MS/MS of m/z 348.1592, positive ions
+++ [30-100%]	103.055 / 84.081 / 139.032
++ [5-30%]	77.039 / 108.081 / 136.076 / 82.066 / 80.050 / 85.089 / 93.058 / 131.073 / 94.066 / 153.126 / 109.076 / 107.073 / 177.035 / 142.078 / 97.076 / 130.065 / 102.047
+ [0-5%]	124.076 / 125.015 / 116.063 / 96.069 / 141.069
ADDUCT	[M+H]+
NEUTRAL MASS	347.1513
CANDIDATE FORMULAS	C9H24Cl2FN9 (+1.0 ppm), C17H22ClN5O (+1.8 ppm), C11H26FN3O6S (-2.0 ppm), C17H27ClFNOS (+9.6 ppm); 59 CHNOPSFCl formulas within 10 ppm
FORMULA	C17H22ClN5O
FRAGMENTS	139.032 C8H8Cl+; 131.073 C9H9N+; 130.065 C9H8N+; 103.055 C8H7+; 85.089 C5H11N+; 84.081 C5H10N+; 82.066 C5H8N+; 77.039 C6H5+
DIAGNOSTIC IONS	125.015 = chlorobenzyl; 84.081 = tetrahydropyridinium (piperidine type); 77.039 = phenyl
SMILES	Cc1c(C(=O)NC(C)c2cccc(Cl)c2)nnn1C1CCNCC1
INSTRUMENT	Bruker timsTOF Pro 2
COLLISION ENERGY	60 eV
CCS	197.7
